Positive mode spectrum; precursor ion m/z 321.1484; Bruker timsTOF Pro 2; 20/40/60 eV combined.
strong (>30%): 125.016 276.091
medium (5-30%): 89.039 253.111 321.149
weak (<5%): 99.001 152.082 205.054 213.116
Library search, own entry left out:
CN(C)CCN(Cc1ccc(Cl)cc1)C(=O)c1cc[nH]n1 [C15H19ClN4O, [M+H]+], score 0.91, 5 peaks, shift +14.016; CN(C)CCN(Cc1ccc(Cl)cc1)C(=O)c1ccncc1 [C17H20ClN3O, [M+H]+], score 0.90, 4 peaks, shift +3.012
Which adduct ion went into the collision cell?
[M+H]+
Which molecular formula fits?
C16H21ClN4O
Which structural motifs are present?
amide; tertiary amine; benzene ring; pyrazole; aryl chloride
SMILES:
CN(C)CCN(Cc1ccc(Cl)cc1)C(=O)Cn1cccn1
